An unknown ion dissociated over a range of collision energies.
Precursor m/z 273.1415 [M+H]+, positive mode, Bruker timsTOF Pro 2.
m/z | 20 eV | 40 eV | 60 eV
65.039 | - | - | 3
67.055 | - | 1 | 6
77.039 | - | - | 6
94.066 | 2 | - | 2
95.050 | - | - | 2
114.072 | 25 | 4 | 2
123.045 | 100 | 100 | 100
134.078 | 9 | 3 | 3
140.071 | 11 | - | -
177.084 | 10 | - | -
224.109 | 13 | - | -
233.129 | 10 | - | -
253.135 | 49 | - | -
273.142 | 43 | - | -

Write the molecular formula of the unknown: C13H18F2N2O2. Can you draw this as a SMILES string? Cc1cc(C)c(C(=O)NCC2CCNCC2(F)F)o1.
